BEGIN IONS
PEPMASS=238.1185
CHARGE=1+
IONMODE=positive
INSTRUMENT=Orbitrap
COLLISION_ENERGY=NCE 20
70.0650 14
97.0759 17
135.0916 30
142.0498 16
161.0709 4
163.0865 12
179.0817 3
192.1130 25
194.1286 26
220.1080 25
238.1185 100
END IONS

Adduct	[M+H]+
Formula	C11H15N3O3
Precursor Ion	C11H16N3O3+
Fragments	194.1286 C10H16N3O+; 192.1130 C10H14N3O+; 135.0916 C8H11N2+
Neutral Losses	CO2 (carbon dioxide) to 194.1286; CH2O2 (formic acid (or H2O + CO)) to 192.1130
Groups	carboxylic acid, lactam, pyrazole
Smiles	Cc1c(C2C(C(=O)O)CC(=O)N2C)cnn1C
Name	2-(1,5-dimethyl-1H-pyrazol-4-yl)-1-methyl-5-oxopyrrolidine-3-carboxylic acid
